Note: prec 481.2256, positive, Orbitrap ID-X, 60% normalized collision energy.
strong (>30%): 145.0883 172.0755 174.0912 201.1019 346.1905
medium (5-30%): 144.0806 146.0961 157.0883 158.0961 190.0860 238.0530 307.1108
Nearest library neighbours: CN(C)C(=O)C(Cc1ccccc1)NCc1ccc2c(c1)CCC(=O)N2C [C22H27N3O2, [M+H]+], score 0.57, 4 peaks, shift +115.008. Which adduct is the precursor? [M+H]+. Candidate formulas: C26H35ClF2N2S (+1.2 ppm), C26H32N4O3S (-2.5 ppm), C18H31ClF6N6 (-4.1 ppm); 116 CHNOPSFCl formulas within 5 ppm. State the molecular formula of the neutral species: C26H32N4O3S. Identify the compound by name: N-[2-(5-METHYL-1H-INDOL-3-YL)ETHYL]-4-(PYRROLIDIN-1-YL)-3-(PYRROLIDINE-1-SULFONYL)BENZAMIDE. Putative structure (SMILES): Cc1ccc2[nH]cc(CCNC(=O)c3ccc(N4CCCC4)c(S(=O)(=O)N4CCCC4)c3)c2c1.
